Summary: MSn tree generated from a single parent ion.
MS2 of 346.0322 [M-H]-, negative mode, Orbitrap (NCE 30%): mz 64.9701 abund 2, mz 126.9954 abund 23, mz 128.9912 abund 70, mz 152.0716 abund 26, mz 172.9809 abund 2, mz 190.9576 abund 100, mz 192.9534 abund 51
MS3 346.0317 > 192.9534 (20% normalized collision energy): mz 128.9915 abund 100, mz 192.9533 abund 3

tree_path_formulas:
C14H14ClFNO4S- -(C8H11NO2)-> C6H3ClFO2S-
Question: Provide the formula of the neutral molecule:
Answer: C14H15ClFNO4S
Question: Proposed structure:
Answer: O=C(O)C1C2CCCC2CN1S(=O)(=O)c1cccc(Cl)c1F
